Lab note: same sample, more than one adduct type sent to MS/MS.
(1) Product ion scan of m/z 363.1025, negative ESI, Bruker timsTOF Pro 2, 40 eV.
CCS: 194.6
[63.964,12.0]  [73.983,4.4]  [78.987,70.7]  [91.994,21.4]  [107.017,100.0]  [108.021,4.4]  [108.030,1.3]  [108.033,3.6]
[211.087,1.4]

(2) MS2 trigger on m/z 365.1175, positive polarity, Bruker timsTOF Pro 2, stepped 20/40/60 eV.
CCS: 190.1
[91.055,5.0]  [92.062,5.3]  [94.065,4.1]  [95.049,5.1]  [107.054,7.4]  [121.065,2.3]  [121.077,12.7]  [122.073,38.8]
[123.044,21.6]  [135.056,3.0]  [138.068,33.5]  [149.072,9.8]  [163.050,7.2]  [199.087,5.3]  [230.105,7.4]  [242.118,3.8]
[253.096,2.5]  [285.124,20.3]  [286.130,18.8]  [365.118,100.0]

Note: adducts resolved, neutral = 364.1098 from 363.1025 as [M-H]-, 364.1102 from 365.1175 as [M+H]+.
What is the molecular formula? C17H20N2O5S. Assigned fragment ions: from the [M-H]- precursor, 107.017 C3H7O2S-; 91.994 C2H4O2S-; 78.987 CH3O2S-; 73.983 C2H2OS-; 63.964 O2S-. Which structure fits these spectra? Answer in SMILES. COc1cc(C)ccc1Oc1ccc(NC(=O)C(C)S(C)(=O)=O)cn1.
